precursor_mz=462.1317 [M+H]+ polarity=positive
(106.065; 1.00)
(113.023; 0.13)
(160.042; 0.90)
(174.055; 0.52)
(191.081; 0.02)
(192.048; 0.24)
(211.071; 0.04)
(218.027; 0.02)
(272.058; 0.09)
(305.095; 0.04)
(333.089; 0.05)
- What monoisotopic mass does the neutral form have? 461.1257
- Neutral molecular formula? C21H23N3O7S
- Precursor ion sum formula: C21H24N3O7S+
- Identify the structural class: Organoheterocyclic compounds > Lactams > Beta lactams
- What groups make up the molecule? ester, amide, lactam, primary amine, thioether, benzene ring
- Substance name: Lenampicillin
- SMILES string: Cc1oc(=O)oc1COC(=O)C1N2C(=O)C(NC(=O)C(N)c3ccccc3)C2SC1(C)C
- MS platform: Orbitrap ID-X
- CE: NCE 20
